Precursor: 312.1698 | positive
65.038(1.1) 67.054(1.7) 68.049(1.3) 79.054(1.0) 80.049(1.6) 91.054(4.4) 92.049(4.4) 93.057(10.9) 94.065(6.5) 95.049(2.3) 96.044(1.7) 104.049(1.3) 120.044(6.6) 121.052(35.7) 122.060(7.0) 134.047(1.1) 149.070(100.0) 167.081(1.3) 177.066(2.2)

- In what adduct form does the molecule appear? [M+H]+
- Formula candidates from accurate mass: C15H25ClF3N (-0.8 ppm), C18H21N3O2 (-2.7 ppm), C10H23ClFN7O (-3.7 ppm), C12H26ClN3O4 (+4.3 ppm); 13 CHNOPSFCl formulas within 5 ppm
- Chemical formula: C18H21N3O2
- Which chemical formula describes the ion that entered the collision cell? C18H22N3O2+
- Key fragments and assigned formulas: 149.070 C8H9N2O+, 121.052 C7H7NO+, 120.044 C7H6NO+
- Give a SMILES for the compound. O=C(Cn1nc(C2CC2)ccc1=O)NCCCc1ccccc1
- Which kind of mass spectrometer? Orbitrap ID-X
- Collision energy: NCE 60
